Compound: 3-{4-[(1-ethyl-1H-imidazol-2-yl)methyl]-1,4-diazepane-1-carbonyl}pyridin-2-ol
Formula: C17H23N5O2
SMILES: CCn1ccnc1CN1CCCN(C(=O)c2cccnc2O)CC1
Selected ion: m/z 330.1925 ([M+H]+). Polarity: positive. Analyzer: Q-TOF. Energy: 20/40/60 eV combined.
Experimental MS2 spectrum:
70.065 3
81.045 17
94.029 7
109.076 66
113.108 11
121.040 2
122.024 38
165.067 10
179.082 8
191.082 49
209.177 4
234.124 32
330.193 100
CCS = 172.2
